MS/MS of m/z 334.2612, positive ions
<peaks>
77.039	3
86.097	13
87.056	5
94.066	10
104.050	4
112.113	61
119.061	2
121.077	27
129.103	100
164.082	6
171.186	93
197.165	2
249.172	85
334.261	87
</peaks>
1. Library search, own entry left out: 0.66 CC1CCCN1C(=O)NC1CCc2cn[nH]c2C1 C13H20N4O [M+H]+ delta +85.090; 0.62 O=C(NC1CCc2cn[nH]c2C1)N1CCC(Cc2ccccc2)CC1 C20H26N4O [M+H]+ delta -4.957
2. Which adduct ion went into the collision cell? [M+H]+
3. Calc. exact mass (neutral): 333.2529
4. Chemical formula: C18H31N5O
5. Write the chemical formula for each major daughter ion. 249.172 C13H21N4O+, 171.186 C10H23N2+, 164.082 C8H10N3O+, 129.103 C6H13N2O+, 121.077 C7H9N2+, 112.113 C7H14N+, 94.066 C6H8N+, 86.097 C5H12N+
6. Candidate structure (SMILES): CCCN(CCN1CCCCC1)C(=O)NC1CCc2[nH]cnc2C1
7. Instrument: Bruker timsTOF Pro 2
8. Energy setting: stepped 20/40/60 eV
9. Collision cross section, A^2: 182.7
